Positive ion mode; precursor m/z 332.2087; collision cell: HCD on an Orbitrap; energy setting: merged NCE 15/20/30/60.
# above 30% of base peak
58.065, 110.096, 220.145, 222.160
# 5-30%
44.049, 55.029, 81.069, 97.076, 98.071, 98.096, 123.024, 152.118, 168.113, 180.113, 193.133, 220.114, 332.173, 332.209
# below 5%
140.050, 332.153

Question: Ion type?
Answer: [M+H]+
Question: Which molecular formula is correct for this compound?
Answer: C17H25N5O2
Question: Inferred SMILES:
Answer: Cc1cnc(OCC2CCCN(Cc3nc(C(C)C)no3)C2)nc1
